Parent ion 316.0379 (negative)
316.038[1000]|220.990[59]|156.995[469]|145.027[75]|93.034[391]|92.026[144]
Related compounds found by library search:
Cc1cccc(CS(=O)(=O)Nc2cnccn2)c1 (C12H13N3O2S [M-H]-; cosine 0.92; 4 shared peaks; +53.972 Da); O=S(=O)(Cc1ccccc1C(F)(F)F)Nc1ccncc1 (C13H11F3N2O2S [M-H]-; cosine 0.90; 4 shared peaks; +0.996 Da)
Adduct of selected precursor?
[M-H]-
Molecular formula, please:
C12H10F3N3O2S
What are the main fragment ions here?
220.990 C8H4F3O2S-; 145.027 C7H4F3-; 92.026 C4H2N3-
Proposed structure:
O=S(=O)(Cc1ccccc1C(F)(F)F)Nc1cnccn1
Which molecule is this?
N-(pyrazin-2-yl)-1-[2-(trifluoromethyl)phenyl]methanesulfonamide
Which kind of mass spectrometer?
Bruker timsTOF Pro 2
Collision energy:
stepped 20/40/60 eV
Collision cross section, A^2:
161.2
